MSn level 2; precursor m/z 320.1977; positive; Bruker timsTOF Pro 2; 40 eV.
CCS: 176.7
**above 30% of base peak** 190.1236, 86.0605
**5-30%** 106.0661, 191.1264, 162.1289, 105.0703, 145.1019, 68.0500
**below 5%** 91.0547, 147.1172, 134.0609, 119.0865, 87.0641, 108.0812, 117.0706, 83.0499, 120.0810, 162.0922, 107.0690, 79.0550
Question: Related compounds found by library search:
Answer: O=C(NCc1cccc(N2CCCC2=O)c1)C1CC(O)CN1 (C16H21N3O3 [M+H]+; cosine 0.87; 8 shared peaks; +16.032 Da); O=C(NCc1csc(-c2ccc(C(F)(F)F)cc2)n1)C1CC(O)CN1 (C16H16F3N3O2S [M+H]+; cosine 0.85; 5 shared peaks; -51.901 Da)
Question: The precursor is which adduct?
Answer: [M+H]+
Question: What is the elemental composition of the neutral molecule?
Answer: C17H25N3O3
Question: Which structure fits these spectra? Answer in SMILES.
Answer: CCC(C)C(=O)Nc1cccc(CNC(=O)C2CC(O)CN2)c1
